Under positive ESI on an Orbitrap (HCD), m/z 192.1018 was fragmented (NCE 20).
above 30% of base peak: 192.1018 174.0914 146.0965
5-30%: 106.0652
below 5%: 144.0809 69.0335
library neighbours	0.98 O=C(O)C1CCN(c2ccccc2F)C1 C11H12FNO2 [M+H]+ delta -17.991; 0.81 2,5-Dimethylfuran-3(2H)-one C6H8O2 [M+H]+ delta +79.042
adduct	[M+H]+
neutral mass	191.0946
formula	C11H13NO2
precursor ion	C11H14NO2+
neutral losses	H2O (water) to 174.0914; CH2O2 (formic acid (or H2O + CO)) to 146.0965
groups	carboxylic acid, aniline nitrogen, benzene ring, pyrrolidine
smiles	O=C(O)C1CCN(c2ccccc2)C1
